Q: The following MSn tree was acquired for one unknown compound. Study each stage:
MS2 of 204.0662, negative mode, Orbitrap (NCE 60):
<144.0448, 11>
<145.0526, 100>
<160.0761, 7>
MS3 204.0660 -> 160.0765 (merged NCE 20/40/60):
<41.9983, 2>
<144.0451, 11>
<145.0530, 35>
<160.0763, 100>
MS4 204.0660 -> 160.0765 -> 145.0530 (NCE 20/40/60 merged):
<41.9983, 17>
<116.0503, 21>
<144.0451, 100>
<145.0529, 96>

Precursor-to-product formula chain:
C11H10NO3- -(CO2)-> C10H10NO- -(CH3)-> C9H7NO-
The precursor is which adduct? [M-H]-
What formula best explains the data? C11H11NO3
Structure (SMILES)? CC1(C)C(=O)Nc2cc(C(=O)O)ccc21
